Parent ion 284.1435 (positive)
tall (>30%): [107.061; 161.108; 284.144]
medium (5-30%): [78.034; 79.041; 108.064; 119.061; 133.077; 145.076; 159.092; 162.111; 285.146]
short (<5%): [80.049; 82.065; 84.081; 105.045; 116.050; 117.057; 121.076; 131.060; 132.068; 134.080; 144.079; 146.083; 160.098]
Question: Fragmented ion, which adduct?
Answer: [M+H]+
Question: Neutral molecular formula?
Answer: C13H21N3O2S
Question: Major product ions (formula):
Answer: 161.108 C10H13N2+; 159.092 C10H11N2+; 145.076 C9H9N2+; 133.077 C8H9N2+; 121.076 C7H9N2+; 119.061 C7H7N2+; 107.061 C6H7N2+; 78.034 C5H4N+
Question: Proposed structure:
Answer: CCN(C1CCN(c2ccccn2)CC1)S(C)(=O)=O
Question: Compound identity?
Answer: N-ethyl-N-[1-(pyridin-2-yl)piperidin-4-yl]methanesulfonamide
Question: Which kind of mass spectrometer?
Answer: Bruker timsTOF Pro 2
Question: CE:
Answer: 20/40/60 eV combined
Question: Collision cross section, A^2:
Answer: 160.0
